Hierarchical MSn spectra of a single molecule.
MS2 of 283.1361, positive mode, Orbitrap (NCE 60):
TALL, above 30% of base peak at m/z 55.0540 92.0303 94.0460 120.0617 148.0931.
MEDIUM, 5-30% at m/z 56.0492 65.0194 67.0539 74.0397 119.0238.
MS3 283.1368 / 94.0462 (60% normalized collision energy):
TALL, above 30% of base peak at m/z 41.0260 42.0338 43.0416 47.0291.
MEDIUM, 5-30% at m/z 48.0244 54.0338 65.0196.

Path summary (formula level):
C13H17F2N4O+, minus C10H11N3O gives C3H6F2N+
ADDUCT: [M+H]+
FORMULA: C13H16F2N4O
SMILES: N#Cc1ccc(C(=O)NC2CCN(CC(F)F)CC2)[nH]1
